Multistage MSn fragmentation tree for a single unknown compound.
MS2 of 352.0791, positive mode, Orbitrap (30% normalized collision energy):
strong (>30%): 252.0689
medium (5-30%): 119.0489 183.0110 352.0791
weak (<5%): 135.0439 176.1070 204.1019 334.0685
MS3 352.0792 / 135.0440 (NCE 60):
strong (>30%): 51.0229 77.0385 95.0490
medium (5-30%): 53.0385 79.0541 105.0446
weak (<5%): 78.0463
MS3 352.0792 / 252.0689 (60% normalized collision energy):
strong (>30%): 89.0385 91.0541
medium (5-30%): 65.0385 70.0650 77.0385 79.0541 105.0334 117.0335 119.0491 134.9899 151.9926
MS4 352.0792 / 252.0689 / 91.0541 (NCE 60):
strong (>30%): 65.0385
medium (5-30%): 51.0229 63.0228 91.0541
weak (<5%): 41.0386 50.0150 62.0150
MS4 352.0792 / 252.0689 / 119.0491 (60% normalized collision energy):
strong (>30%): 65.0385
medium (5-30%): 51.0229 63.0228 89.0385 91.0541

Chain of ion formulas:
C15H18N3O3S2+, minus C3H4N2S gives C12H14NO3S+, minus C5H7NO3S gives C7H7+
C15H18N3O3S2+, minus C3H4N2S gives C12H14NO3S+, minus C4H7NO2S gives C8H7O+
Adduct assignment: [M+H]+. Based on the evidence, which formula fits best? C15H17N3O3S2. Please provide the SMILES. Cc1ccc(C(=O)Nc2nccs2)cc1S(=O)(=O)N1CCCC1.
